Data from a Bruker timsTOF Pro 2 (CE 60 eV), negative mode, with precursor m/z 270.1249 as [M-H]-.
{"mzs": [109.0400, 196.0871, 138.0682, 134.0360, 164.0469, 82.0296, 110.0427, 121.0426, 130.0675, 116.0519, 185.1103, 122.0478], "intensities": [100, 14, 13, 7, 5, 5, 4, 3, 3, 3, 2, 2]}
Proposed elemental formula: C15H17N3O2. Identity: 2,6-dimethyl-N-[(4-methyl-6-oxo-1,6-dihydropyrimidin-2-yl)methyl]benzamide. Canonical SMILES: Cc1cc(=O)[nH]c(CNC(=O)c2c(C)cccc2C)n1.
